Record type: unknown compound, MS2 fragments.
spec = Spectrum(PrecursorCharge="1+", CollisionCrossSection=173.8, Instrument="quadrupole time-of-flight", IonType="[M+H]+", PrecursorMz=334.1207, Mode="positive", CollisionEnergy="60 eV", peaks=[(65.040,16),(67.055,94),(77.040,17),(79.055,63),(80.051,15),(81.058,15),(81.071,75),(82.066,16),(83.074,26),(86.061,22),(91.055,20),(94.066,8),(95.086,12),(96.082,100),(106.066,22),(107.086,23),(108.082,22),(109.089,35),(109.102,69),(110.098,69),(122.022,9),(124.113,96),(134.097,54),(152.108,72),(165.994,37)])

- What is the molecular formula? C14H18F3N3OS
- Compound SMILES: O=C(NCc1nc(C(F)(F)F)cs1)N1CCCC2CCCC21
